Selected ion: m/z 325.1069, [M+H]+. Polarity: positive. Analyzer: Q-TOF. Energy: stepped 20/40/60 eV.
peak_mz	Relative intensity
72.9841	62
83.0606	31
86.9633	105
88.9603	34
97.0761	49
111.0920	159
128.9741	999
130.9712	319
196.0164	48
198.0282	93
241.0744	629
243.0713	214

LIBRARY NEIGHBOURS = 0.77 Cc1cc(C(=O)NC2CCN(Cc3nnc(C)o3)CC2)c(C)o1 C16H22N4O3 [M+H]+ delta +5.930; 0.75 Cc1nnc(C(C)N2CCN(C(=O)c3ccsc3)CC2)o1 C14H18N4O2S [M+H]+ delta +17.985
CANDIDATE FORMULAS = C15H12F4N4 (-0.6 ppm), C10H18F2N6S2 (-1.9 ppm), C14H17ClN4O3 (+2.2 ppm); 71 CHNOPSFCl formulas within 10 ppm
FORMULA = C14H17ClN4O3
FRAGMENTS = 241.0744 C11H14ClN2O2+; 128.9741 C5H2ClO2+; 111.0920 C6H11N2+
GROUPS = amide, tertiary amine, pyrrolidine, furan, aryl chloride
SMILES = o1ccc(C(=O)N2CCC(N(C)Cc3noc(C)n3)C2)c1Cl
